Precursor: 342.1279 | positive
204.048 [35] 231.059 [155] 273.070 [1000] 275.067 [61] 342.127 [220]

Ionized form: [M+H]+. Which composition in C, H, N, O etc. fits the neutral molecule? C18H19N3O2S. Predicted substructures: amide; lactam; pyridine; pyrrolidine; thiophene. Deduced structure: Cc1nc(-c2cccs2)ccc1C(=O)N1CCC(=O)N2CCCC21. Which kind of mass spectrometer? Bruker timsTOF Pro 2. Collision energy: 20 eV. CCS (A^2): 186.3.
